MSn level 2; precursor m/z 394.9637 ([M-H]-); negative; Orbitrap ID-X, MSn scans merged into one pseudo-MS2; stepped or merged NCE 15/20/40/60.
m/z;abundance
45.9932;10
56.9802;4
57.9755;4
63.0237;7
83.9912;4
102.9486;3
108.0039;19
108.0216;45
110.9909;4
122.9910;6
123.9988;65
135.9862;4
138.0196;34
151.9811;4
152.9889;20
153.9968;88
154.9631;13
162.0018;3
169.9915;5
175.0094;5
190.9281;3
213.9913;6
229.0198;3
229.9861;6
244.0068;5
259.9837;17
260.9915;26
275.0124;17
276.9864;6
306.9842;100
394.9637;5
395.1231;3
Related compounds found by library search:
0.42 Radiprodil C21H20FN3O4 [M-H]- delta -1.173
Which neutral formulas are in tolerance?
C17H5ClN4O4S (-2.6 ppm), C22H5Cl2F3 (-2.7 ppm), C14H8N2O8S2 (-3.1 ppm), C9H7Cl2FN8O3S (-3.3 ppm); 101 CHNOPSFCl formulas within 5 ppm
MolecularFormula:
C14H8N2O8S2
MS2 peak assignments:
306.9842 C12H7N2O4S2-; 153.9968 C6H4NO2S-; 123.9988 C6H4OS-
What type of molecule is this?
Benzenoids > Benzene and substituted derivatives > Benzoic acids and derivatives
SMILES:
O=C(O)c1cc(SSc2ccc([N+](=O)[O-])c(C(=O)O)c2)ccc1[N+](=O)[O-]
